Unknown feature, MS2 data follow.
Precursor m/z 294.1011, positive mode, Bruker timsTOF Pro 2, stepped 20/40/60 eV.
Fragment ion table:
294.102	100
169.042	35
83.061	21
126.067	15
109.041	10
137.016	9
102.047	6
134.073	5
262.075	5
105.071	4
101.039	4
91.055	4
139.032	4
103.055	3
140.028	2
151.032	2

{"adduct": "[M+H]+", "formula": "C14H16ClN3O2", "smiles": "COCC(NC(=O)c1ccnn1C)c1ccc(Cl)cc1"}
